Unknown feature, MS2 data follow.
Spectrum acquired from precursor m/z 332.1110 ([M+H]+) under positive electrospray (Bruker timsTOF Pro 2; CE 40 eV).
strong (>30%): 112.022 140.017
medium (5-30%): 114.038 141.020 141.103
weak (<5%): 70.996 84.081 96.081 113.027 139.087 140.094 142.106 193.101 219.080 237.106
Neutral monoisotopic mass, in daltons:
331.1024
Give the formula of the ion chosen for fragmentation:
C13H22N3O3S2+
Fragment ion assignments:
141.103 C7H13N2O+; 140.017 C6H6NOS+; 112.022 C5H6NS+
Identify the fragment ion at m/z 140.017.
C6H6NOS+
Loss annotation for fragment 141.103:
C6H9NO2S2
Peaks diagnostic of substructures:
84.081 = tetrahydropyridinium (piperidine type)
Proposed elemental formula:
C13H21N3O3S2
What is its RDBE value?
5
Which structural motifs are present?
amide; sulfonamide; piperidine; thiazole
Elucidated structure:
S(C)(=O)(=O)NCC1CCCCN1C(=O)c1sc(C)nc1C
